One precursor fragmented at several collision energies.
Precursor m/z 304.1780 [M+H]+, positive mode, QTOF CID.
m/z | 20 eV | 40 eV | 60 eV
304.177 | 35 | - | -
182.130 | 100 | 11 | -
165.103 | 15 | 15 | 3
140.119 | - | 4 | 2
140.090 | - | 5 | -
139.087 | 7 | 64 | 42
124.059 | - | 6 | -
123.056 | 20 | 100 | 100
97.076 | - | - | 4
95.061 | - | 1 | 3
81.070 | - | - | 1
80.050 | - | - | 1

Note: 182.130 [C9H16N3O+] is the top peak at low CE, replaced by 123.056 [C6H7N2O+] once the energy is high.
fragments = 182.130 C9H16N3O+, 165.103 C9H13N2O+, 139.087 C7H11N2O+, 123.056 C6H7N2O+
formula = C15H21N5O2
smiles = Cc1nnc(C2CCCN(C(=O)c3n[nH]c(C)c3C)C2C)o1
